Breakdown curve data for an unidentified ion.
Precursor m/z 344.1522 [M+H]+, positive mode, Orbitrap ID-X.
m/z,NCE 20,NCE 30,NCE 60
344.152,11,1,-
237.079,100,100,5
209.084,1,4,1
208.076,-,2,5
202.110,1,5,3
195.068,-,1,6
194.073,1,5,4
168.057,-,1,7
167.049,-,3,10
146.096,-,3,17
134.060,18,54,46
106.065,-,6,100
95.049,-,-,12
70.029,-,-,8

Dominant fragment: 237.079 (C12H14ClN2O+) at low energy, 106.065 (C7H8N+) at high energy.
Question: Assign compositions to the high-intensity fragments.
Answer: 237.079 C12H14ClN2O+; 146.096 C10H12N+; 134.060 C8H8NO+; 106.065 C7H8N+
Question: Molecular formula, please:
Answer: C19H22ClN3O
Question: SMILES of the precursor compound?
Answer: Cc1ccc(N2CCN(C(=O)N(C)c3ccccc3)CC2)cc1Cl
